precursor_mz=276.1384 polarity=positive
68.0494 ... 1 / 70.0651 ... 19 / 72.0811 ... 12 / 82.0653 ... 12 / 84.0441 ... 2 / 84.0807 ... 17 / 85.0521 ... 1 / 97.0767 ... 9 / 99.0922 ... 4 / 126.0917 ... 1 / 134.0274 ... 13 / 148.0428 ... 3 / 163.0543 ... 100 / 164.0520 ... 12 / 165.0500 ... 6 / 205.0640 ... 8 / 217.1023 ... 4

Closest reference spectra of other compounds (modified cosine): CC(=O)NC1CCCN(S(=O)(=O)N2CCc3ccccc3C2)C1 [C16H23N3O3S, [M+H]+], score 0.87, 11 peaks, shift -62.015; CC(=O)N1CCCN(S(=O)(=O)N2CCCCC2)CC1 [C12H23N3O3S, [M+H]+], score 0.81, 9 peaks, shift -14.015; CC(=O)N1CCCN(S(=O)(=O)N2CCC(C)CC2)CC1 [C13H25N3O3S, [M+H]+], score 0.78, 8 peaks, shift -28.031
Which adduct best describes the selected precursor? [M+H]+
Exact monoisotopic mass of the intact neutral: 275.1304
Formulas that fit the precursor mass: C11H21N3O3S (+2.8 ppm), C14H17F4N (+5.1 ppm), C8H19F2N3O5 (+6.7 ppm), C13H19F2NO3 (-7.9 ppm), C12H22NO4P (+9.0 ppm); 17 CHNOPSFCl formulas within 10 ppm
Proposed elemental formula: C11H21N3O3S
Assign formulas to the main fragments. 163.0543 C5H11N2O2S+; 84.0807 C5H10N+; 70.0651 C4H8N+
Translate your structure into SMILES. CC(=O)NC1CCCN(S(=O)(=O)N2CCCC2)C1
Name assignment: N-[1-(pyrrolidine-1-sulfonyl)piperidin-3-yl]acetamide
MS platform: Bruker timsTOF Pro 2
Collision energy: 40 eV
CCS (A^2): 156.8
